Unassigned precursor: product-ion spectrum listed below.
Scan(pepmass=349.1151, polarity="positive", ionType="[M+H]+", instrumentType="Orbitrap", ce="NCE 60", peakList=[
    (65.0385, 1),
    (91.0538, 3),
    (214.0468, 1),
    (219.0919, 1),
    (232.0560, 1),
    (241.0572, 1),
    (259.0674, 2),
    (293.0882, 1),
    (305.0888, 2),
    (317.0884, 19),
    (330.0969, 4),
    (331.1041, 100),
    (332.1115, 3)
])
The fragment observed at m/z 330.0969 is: C21H12F2N2+. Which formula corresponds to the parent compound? C21H14F2N2O. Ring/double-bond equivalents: 15. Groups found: benzene ring, pyridine, aryl fluoride. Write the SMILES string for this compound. Cc1ccccc1-c1c2nccc(-c3ccc(F)cc3F)c2cc[n+]1[O-]. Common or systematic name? p38 MAPK-IN-1.
